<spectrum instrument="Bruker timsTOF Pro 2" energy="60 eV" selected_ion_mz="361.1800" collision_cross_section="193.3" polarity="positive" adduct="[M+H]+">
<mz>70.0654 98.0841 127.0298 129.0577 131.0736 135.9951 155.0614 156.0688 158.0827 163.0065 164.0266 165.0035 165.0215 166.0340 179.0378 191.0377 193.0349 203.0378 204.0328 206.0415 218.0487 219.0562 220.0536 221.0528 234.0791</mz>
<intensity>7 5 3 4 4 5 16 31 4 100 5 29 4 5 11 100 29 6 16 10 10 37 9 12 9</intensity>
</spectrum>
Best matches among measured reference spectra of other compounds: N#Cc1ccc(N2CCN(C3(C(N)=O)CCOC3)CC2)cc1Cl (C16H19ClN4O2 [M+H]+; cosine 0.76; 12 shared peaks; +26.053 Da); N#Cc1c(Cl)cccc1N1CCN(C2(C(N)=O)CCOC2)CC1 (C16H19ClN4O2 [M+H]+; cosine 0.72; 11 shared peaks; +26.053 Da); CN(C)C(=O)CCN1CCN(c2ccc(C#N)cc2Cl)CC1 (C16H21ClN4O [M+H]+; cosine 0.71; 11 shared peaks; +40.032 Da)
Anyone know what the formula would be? C19H25ClN4O
Interpreted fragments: 191.0377 C10H8ClN2+; 163.0065 C8H4ClN2+; 156.0688 C10H8N2+
Report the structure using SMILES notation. N#Cc1c(Cl)cccc1N1CCN(CC(=O)N2CCCCCC2)CC1
